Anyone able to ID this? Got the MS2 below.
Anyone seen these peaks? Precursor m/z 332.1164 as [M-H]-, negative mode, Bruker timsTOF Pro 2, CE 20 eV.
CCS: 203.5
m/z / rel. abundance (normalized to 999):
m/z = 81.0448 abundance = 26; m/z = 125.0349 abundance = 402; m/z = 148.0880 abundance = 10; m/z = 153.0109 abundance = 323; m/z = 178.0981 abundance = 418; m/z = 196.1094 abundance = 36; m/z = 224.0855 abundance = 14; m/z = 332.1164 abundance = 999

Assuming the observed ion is [M-H]-, M is 332.1164 + 1.0073 = 333.1237 Da.
Formula: C17H20ClN3O2, -2.2 ppm, RDBE 9 (one of 56 candidates at 10 ppm).
Here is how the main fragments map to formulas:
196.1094 C9H14N3O2-, loss of C8H5Cl
178.0981 C9H12N3O-, loss of C8H7ClO
153.0109 C8H6ClO-, loss of C9H13N3O
Annotated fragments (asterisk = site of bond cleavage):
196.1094 *OCC(C)(C)N(*)C(=O)c1nc[nH]c1C
All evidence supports C17H20ClN3O2 with the connectivity c1(C2CN(C(=O)c3nc[nH]c3C)C(C)(C)CO2)cccc(Cl)c1.
